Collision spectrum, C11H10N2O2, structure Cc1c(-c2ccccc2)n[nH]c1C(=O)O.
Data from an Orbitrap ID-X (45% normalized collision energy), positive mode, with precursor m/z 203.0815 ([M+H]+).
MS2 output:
productMz <- c(77.0386, 79.0289, 91.0541, 95.0490, 103.0541, 104.0494, 116.0494, 117.0573, 128.0619, 129.0698, 130.0650, 140.0494, 142.0525, 145.0648, 155.0601, 157.0759, 185.0709, 203.0814)
h <- c(2, 3, 8, 4, 78, 10, 8, 4, 21, 15, 93, 19, 3, 4, 4, 7, 61, 100)
